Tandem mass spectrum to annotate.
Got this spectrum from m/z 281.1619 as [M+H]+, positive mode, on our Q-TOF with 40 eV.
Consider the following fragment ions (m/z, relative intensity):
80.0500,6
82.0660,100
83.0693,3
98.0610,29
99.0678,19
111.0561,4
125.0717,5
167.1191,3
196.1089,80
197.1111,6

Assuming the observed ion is [M+H]+, M is 281.1619 - 1.0073 = 280.1546 Da.
A 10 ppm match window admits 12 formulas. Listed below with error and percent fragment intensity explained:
C11H25N2O4P -2.0 ppm, 89%
C13H20N4O3 +3.9 ppm, 96%
C11H22F2N4S +4.6 ppm, 94%
Rather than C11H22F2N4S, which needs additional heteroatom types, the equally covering C13H20N4O3 is selected (+3.9 ppm, RDBE 6).
Interpreting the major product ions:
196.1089 C9H14N3O2+, loss of C4H7NO
125.0717 C6H9N2O+, loss of C7H12N2O2
111.0561 C5H7N2O+, loss of C8H14N2O2
98.0610 C5H8NO+, loss of C8H13N3O2
82.0660 C5H8N+, loss of C8H13N3O3
80.0500 C5H6N+, loss of C8H15N3O3
Portions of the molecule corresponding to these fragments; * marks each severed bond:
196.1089 *CN1CC(O)C(Oc2cnn(C)c2)C1
98.0610 *CC(=O)NC1CC1
Our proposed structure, Cn1cc(OC2CN(CC(=O)NC3CC3)CC2O)cn1, matches the formula C13H20N4O3.
